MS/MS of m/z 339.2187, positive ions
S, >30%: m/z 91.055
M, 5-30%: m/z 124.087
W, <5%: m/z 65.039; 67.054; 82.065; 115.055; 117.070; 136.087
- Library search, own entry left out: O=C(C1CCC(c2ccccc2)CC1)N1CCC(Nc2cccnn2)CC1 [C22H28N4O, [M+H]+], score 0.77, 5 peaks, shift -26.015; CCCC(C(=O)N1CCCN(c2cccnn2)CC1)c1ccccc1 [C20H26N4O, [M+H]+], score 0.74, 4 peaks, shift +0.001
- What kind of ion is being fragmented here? [M+H]+
- Candidate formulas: C20H26N4O (+2.3 ppm), C20H34S2 (+3.6 ppm), C12H30N6O3S (+4.2 ppm); 24 CHNOPSFCl formulas within 10 ppm
- Elemental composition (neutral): C20H26N4O
- For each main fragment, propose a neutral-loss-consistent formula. 124.087 C6H10N3+; 117.070 C9H9+; 91.055 C7H7+
- Which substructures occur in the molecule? amide; benzene ring
- Give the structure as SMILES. CN(Cc1nnc(C2CC2)n1C)C(=O)C1(Cc2ccccc2)CCC1
- MS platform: Bruker timsTOF Pro 2
- Which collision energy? 60 eV
- CCS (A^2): 178.1
